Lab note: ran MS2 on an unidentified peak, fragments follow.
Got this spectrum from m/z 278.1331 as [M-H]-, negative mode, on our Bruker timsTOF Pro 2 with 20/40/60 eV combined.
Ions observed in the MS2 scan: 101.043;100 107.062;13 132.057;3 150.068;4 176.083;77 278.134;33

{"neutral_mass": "279.1405", "precursor_ion": "C14H20N3OS-", "fragments": "176.083 C9H10N3O-; 107.062 C6H7N2-; 101.043 C5H9S-", "formula": "C14H21N3OS", "rdbe": "6", "groups": "amide, thioether, pyrazole", "smiles": "O=C(NCCSC1CCCC1)c1cc(C2CC2)[nH]n1"}
